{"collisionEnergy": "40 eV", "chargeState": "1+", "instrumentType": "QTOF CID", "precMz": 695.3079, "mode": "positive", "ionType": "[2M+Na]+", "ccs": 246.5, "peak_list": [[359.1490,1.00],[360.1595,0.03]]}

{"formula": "C19H20N4O2"}
